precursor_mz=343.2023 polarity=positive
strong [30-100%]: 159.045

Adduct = [M+H]+
Neutral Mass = 342.1943
Formula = C20H26N2O3
Smiles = Cc1oc2ccccc2c1C(=O)N1CCCC(CN2CCOCC2)C1
Instrument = Bruker timsTOF Pro 2
Collision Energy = 40 eV
Ccs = 180.2
